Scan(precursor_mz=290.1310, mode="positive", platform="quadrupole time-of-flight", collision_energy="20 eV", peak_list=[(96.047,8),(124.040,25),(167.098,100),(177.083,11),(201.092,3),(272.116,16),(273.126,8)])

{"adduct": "[M+H]+", "candidate_formulas": "C8H16FN9S (+1.3 ppm), C15H16FN3O2 (+3.7 ppm), C15H19N3OS (-4.0 ppm), C9H18F3N3O4 (-4.2 ppm), C10H17ClFN7 (+6.7 ppm); 26 CHNOPSFCl formulas within 10 ppm", "formula": "C15H16FN3O2", "precursor_ion": "C15H17FN3O2+", "smiles": "Cc1cc(CC(=O)Nc2c(F)cccc2NC2CC2)no1", "name": "N-[2-(cyclopropylamino)-6-fluorophenyl]-2-(5-methyl-1,2-oxazol-3-yl)acetamide"}
